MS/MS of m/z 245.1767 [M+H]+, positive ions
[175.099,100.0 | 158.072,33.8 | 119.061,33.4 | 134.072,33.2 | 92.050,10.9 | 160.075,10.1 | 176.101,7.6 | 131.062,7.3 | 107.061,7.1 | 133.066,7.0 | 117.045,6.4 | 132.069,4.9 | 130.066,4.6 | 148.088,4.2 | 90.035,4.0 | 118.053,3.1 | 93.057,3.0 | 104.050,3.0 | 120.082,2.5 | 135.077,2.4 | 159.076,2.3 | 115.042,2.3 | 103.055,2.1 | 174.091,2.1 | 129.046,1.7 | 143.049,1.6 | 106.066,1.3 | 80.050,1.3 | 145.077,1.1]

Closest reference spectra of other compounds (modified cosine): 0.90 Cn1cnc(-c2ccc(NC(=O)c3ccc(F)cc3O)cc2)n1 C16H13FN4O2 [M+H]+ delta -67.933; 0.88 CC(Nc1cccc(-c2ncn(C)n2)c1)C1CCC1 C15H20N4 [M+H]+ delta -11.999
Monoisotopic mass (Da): 244.1688
Formula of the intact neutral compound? C14H20N4
Name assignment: 3-(1-methyl-1H-1,2,4-triazol-3-yl)-N-(pentan-3-yl)aniline
SMILES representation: CCC(CC)Nc1cccc(-c2ncn(C)n2)c1
Instrument: Bruker timsTOF Pro 2
Energy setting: 40 eV
Collision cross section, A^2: 161.7
